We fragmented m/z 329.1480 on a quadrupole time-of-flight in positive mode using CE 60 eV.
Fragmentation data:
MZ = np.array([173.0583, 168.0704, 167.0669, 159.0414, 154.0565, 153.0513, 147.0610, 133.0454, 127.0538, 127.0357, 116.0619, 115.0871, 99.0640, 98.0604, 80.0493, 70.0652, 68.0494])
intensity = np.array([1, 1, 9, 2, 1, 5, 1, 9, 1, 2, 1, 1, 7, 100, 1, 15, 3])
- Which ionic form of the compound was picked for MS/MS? [M+H]+
- what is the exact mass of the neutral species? 328.1399
- Annotated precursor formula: C16H20F3N2O2+
- Key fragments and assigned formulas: 167.0669 C10H9F2+; 98.0604 C5H8NO+; 70.0652 C4H8N+
- Assign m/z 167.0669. C10H9F2+
- The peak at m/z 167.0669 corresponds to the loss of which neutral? C6H11FN2O2
- Hallmark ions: 70.0652 = pyrrolinium (proline/pyrrolidine immonium)
- What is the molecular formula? C16H19F3N2O2
- double_bond_equivalents: 7
- Key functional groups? amide, lactam, benzene ring, trifluoromethyl
- Structure, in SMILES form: CC(CC(=O)NC1CC(=O)N(C)C1)c1ccc(C(F)(F)F)cc1
